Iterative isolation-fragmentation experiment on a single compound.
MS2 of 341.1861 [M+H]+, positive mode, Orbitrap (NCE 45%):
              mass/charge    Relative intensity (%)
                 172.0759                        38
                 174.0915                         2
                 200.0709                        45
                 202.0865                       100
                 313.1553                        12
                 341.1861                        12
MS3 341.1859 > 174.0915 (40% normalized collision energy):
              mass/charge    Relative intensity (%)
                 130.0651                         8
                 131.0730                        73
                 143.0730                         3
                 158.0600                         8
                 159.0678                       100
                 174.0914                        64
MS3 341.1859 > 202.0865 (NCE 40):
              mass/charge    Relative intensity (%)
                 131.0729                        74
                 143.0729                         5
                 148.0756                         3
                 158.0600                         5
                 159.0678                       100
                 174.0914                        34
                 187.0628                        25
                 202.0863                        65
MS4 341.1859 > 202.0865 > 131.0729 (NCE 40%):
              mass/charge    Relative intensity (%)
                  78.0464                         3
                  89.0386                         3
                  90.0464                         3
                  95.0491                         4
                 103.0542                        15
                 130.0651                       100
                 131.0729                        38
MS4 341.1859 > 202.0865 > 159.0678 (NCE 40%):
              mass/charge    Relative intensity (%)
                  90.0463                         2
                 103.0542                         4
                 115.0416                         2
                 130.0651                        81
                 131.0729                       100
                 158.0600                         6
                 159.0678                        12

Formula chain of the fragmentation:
C20H25N2O3+ -(C9H13NO2)-> C11H12NO+
C20H25N2O3+ -(C8H13NO)-> C12H12NO2+ -(C3H3O2)-> C9H9N+
C20H25N2O3+ -(C8H13NO)-> C12H12NO2+ -(C2H3O)-> C10H9NO+
1. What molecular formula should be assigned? C20H24N2O3
2. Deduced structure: C1N(C(=O)c2cc3cc(OC)ccc3nc2C)CCOCC12CCC2
